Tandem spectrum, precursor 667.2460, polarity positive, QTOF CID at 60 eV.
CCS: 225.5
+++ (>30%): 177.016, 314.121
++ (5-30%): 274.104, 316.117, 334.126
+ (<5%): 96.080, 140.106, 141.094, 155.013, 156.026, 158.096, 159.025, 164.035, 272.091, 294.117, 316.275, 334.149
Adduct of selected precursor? [2M+H]+. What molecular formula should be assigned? C15H18F3NO4. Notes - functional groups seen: carboxylic acid; amide; furan; trifluoromethyl. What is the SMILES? C1CC(CC(=O)O)CCN(C(=O)c2c(C(F)(F)F)coc2C)C1.
